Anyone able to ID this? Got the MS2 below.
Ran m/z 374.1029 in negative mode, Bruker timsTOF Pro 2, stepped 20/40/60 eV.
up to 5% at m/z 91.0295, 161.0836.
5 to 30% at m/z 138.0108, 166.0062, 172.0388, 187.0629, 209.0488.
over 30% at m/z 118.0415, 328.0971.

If [M+HCOO]- is correct, the neutral compound is 374.1029 - 44.9982 = 329.1047 Da.
Taking C16H16ClN5O from the 63 candidates at 10 ppm (+1.1 ppm error, RDBE 11).
Main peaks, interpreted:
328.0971 C16H15ClN5O-, loss of formic acid from the adduct (CH2O2)
209.0488 C10H10ClN2O-, loss of C7H7N3O2
187.0629 C9H7N4O-, loss of C8H10ClNO2
166.0062 C8H5ClNO-, loss of C9H12N4O2
118.0415 C6H4N3-, loss of C11H13ClN2O3
Substructure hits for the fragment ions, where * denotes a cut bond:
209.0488 *C(C)NC(=O)NCc1ccc(Cl)cc1
187.0629 *C(=O)NC(C)c1nnc2ccccn12
166.0062 *C(=O)NCc1ccc(Cl)cc1
118.0415 *c1nnc2ccccn12
Best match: CC(NC(=O)NCc1ccc(Cl)cc1)c1nnc2ccccn12 [C16H16ClN5O]
